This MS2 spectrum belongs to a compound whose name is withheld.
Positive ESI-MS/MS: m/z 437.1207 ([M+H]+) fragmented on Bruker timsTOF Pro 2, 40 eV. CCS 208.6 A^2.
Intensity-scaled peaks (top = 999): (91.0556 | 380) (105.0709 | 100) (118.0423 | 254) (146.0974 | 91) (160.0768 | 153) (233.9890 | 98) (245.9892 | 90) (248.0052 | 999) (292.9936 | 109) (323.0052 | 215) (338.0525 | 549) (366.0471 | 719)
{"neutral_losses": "C4H9N (pyrrolidine) to 366.0471", "formula": "C22H23Cl2FN2O2", "smiles": "O=C(c1ccc(CN2CCCC2)cc1)N1CCOC(c2cc(F)c(Cl)cc2Cl)C1"}
